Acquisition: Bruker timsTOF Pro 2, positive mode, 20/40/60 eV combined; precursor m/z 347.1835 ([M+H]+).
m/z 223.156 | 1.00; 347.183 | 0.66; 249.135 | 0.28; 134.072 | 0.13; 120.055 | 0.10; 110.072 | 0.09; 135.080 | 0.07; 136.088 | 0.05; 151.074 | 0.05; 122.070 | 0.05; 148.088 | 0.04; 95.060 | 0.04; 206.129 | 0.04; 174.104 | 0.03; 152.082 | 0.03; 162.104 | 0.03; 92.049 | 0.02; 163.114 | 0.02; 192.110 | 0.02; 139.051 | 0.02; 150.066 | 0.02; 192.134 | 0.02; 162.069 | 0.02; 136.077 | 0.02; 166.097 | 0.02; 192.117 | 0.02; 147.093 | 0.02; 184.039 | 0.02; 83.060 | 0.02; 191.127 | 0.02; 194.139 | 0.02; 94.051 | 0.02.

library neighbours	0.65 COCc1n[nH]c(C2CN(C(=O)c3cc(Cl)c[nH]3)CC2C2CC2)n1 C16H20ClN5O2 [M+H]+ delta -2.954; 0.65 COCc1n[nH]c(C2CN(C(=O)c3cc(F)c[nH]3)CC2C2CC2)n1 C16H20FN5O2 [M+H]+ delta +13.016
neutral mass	346.1753
candidate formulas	C24H26S (+2.0 ppm), C16H22N6O3 (+2.6 ppm), C11H28F2N6S2 (-6.6 ppm), C18H31ClO2S (+8.4 ppm), C13H23F5N4O (-8.6 ppm); 49 CHNOPSFCl formulas within 10 ppm
formula	C16H22N6O3
precursor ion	C16H23N6O3+
smiles	COc1c(C(=O)NCC2CC(OC)CN2c2ccncn2)cnn1C
name	5-methoxy-N-{[(2R,4R)-4-methoxy-1-(pyrimidin-4-yl)pyrrolidin-2-yl]methyl}-1-methyl-1H-pyrazole-4-carboxamide
